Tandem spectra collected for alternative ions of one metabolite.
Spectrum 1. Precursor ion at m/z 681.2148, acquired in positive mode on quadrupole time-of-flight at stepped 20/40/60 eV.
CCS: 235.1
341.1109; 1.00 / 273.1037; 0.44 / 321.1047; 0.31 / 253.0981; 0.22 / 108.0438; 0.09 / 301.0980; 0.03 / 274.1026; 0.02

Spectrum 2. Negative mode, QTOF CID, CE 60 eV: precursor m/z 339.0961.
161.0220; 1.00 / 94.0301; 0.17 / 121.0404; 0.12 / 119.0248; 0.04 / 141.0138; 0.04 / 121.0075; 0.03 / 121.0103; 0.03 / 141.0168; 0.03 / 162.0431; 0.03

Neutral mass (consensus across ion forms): 340.1038 from 681.2148 as [2M+H]+; 340.1034 from 339.0961 as [M-H]-
1. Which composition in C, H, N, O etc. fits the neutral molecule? C16H15F3N2O3
2. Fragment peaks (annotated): from the [M-H]- precursor, 161.0220 C7H4F3O-; 121.0404 C6H5N2O-; 94.0301 C5H4NO-
3. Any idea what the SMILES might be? CC(Oc1ccccc1C(F)(F)F)C(=O)NCc1ccnc(O)c1
